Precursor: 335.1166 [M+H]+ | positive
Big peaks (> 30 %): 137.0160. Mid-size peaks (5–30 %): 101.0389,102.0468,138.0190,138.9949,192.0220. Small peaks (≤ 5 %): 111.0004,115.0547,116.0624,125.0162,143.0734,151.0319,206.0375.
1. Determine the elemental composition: C17H19ClN2O3
2. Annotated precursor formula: C17H20ClN2O3+
3. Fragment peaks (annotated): 192.0220 C10H7ClNO+
4. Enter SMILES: CCC1(O)CN(C(=O)CCc2ncc(-c3ccc(Cl)cc3)o2)C1
5. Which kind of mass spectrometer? Bruker timsTOF Pro 2
6. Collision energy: 60 eV
7. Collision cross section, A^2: 185.3
